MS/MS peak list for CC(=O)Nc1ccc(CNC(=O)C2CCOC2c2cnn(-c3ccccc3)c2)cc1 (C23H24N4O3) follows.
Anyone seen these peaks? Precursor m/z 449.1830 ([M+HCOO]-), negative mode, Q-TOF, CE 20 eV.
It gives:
intense [over 30%]: 403.1786 [C23H23N4O3-]. moderate [5 to 30%]: 213.1025 [C13H13N2O-],256.1092 [C14H14N3O2-]. faint [up to 5%]: 257.1075,404.1753.
Collision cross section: 203.4
